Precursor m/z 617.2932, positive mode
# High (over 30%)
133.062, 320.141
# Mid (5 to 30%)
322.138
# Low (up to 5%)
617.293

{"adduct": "[2M+Na]+", "neutral_mass": "297.1511", "formula": "C14H23N3O2S", "instrument": "Bruker timsTOF Pro 2", "collision_energy": "20/40/60 eV combined", "ccs": "247.3"}
